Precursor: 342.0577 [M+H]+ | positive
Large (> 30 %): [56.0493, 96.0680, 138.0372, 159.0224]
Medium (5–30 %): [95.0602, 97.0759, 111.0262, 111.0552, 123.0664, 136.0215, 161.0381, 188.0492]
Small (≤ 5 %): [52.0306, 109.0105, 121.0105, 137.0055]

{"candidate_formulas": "C13H15N3O4S2 (+0.1 ppm), C10H16FN3O5S2 (-3.3 ppm), C8H16ClF3N3O4P (-4.3 ppm); 51 CHNOPSFCl formulas within 5 ppm", "formula": "C13H15N3O4S2", "groups": "carboxylic acid; sulfonamide; thiophene; pyrazole", "smiles": "Cc1c(S(=O)(=O)N2CCc3sccc3C2C(=O)O)cnn1C", "instrument": "Orbitrap ID-X", "collision_energy": "NCE 60"}
